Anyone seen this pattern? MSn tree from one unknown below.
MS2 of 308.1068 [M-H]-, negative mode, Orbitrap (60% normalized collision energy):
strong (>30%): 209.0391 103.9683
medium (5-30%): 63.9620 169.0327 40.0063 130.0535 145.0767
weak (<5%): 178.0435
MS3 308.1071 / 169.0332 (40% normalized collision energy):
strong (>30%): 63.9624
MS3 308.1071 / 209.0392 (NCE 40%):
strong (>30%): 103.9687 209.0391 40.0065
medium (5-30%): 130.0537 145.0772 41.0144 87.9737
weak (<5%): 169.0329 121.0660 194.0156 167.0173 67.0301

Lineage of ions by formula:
C14H18N3O3S-, minus C6H9N3O gives C8H9O2S-
formula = C14H19N3O3S
smiles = CCc1ccccc1S(=O)(=O)Nc1nnc(C(C)(C)C)o1
